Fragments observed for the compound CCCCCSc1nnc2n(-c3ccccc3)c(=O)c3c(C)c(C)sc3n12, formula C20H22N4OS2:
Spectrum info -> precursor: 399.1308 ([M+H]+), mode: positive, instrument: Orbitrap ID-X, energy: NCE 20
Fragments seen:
- [46.0650, 21]
- [329.0522, 137] C15H13N4OS2+
- [399.1307, 1000] C20H23N4OS2+
